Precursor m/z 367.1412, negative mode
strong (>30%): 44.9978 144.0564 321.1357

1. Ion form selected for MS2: [M+HCOO]-
2. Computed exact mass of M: 322.1430
3. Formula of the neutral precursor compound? C18H18N4O2
4. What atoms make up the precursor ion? C19H19N4O4-
5. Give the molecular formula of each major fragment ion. 321.1357 C18H17N4O2-; 144.0564 C8H6N3-
6. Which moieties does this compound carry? amide, methoxy, benzene ring, pyridine, imidazole
7. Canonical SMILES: c1(C(=O)NCCn2ccnc2-c2cccnc2)ccc(OC)cc1
8. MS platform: Orbitrap ID-X
9. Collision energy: NCE 20
